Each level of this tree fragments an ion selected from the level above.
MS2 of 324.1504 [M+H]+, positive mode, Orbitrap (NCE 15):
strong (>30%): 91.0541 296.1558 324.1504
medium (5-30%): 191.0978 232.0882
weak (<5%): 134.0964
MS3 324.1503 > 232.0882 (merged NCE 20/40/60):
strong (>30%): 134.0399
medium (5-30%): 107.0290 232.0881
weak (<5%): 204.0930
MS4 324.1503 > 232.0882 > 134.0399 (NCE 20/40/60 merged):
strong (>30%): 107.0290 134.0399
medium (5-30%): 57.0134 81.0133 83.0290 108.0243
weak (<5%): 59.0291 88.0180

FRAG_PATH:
C19H19FN3O+ -(C7H8)-> C12H11FN3O+ -(C4H6N2O)-> C8H5FN+
{"formula": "C19H18FN3O", "smiles": "N#Cc1ccc(CN2CCN(Cc3ccccc3)C(=O)C2)c(F)c1", "name": "4-[(4-Benzyl-3-oxopiperazin-1-yl)methyl]-3-fluorobenzonitrile"}
